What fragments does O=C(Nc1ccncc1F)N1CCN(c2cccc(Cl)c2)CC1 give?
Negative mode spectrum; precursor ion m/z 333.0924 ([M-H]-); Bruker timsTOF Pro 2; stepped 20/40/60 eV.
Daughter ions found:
195.0694:100[C10H12ClN2-] 333.0926:95[C16H15ClFN4O-] 111.0367:23[C5H4FN2-] 126.0115:6[C6H5ClN-] 137.0153:3[C6H2FN2O-]
